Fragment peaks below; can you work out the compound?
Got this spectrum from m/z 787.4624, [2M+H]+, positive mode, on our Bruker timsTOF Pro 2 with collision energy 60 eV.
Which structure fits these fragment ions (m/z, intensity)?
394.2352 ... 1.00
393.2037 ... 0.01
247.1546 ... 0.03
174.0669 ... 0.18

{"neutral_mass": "393.2277", "precursor_ion": "C42H55N14O2+", "formula": "C21H27N7O", "rdbe": "12", "groups": "amide; pyridine; piperidine; pyrazole", "smiles": "Cc1nn(C)c2ncc(C(=O)N3CCCC(c4nnc5n4CCCCC5)C3)cc12"}
